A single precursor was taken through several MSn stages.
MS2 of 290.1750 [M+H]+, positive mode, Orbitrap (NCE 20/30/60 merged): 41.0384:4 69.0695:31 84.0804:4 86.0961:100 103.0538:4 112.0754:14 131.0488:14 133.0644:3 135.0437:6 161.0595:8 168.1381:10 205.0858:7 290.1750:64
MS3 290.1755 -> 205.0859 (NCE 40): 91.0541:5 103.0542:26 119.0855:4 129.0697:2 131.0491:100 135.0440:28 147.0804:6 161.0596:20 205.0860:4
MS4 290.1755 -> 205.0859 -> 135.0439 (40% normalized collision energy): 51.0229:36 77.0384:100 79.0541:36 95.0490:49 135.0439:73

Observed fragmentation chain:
C17H24NO3+ -(C5H11N)-> C12H13O3+ -(C4H6O)-> C8H7O2+
- what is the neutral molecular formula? C17H23NO3
- What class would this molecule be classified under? Organoheterocyclic compounds > Benzodioxoles
- Natural-product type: Alkaloids; Lysine alkaloids; Piperidine alkaloids
- Identify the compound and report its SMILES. O=C(CCCCc1ccc2c(c1)OCO2)N1CCCCC1
- Name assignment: Tetrahydropiperine
- Genus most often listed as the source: Piper
